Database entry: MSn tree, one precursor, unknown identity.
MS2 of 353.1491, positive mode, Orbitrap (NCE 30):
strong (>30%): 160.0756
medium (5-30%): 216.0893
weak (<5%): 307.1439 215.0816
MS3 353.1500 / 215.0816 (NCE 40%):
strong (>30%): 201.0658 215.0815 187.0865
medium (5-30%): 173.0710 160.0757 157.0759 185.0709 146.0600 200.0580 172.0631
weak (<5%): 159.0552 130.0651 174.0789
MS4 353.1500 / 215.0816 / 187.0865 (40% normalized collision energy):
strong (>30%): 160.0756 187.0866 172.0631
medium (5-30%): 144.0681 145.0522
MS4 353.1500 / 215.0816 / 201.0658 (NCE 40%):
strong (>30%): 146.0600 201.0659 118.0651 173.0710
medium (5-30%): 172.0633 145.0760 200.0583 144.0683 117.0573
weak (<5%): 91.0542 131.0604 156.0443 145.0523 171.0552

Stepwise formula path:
C20H21N2O4+, minus C8H10O2 gives C12H11N2O2+, minus CO gives C11H11N2O+
C20H21N2O4+, minus C8H10O2 gives C12H11N2O2+, minus CH2 gives C11H9N2O2+
Adduct: [M+H]+
Formula: C20H20N2O4
Smiles: COc1ccc2c(ccn2CC(=O)NC(Cc2ccccc2)C(=O)O)c1
